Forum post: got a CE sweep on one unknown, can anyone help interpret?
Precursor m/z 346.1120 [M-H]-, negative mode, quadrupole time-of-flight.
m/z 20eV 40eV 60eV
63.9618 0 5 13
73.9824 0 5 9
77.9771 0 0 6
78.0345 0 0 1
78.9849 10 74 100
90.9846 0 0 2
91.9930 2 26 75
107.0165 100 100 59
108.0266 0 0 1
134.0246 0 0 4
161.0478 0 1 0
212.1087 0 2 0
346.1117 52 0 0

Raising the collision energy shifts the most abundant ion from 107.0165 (C3H7O2S-) to 78.9849 (CH3O2S-).
1. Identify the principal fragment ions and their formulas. 107.0165 C3H7O2S-, 91.9930 C2H4O2S-, 78.9849 CH3O2S-, 63.9618 O2S-
2. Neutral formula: C18H21NO4S
3. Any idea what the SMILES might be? Cc1cc(C)cc(Oc2ccc(NC(=O)C(C)S(C)(=O)=O)cc2)c1
